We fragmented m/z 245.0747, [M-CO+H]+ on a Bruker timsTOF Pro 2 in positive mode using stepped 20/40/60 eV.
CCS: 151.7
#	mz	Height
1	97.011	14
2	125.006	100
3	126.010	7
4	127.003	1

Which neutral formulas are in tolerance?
C7H12N8S2 (-1.1 ppm), C8H11F3N2O5 (+1.2 ppm), C14H12N2O2S (+1.4 ppm), C11H11ClF2N4 (-6.2 ppm), C6H8F4N6O2 (-7.9 ppm); 40 CHNOPSFCl formulas within 10 ppm
Deduce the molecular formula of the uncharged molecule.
C14H12N2O2S
Determine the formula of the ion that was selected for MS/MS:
C13H13N2OS+
Major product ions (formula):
125.006 C6H5OS+, 97.011 C5H5S+
Total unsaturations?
10
Inferred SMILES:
c1ccc2c(c1)NC(=O)CN2C(=O)c1ccc(C)s1
